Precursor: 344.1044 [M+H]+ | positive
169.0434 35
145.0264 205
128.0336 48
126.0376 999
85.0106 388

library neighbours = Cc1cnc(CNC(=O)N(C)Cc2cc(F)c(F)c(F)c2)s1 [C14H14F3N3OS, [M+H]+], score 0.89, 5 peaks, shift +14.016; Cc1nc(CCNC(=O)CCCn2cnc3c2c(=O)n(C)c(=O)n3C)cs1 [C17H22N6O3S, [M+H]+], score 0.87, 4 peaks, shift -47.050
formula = C15H16F3N3OS
smiles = N(C)(Cc1cc(F)c(F)c(F)c1)C(=O)NCc1nc(C)sc1C
instrument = Bruker timsTOF Pro 2
collision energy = 40 eV
ccs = 175.4
